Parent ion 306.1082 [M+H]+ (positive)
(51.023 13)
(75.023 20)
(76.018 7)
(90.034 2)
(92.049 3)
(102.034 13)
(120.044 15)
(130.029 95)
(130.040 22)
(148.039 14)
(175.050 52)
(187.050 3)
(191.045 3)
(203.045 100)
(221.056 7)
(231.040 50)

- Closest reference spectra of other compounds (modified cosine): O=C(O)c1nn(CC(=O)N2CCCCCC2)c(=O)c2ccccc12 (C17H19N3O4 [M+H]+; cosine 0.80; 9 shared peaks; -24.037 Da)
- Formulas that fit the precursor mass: C14H15N3O5 (-0.8 ppm), C9H16ClN7O3 (+2.0 ppm), C15H16FN3OS (+3.6 ppm); 20 CHNOPSFCl formulas within 5 ppm
- Predicted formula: C14H15N3O5
- Assign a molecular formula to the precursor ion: C14H16N3O5+
- Can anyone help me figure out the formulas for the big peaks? 231.040 C11H7N2O4+, 203.045 C10H7N2O3+, 191.045 C9H7N2O3+, 175.050 C9H7N2O2+, 130.029 C8H4NO+
- Which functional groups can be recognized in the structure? carboxylic acid; amide; methoxy; benzene ring
- Identify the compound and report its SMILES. COCCNC(=O)Cn1nc(C(=O)O)c2ccccc2c1=O
- Instrument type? Orbitrap ID-X, MSn scans merged into one pseudo-MS2
- CE: stepped or merged NCE 15/20/40/60
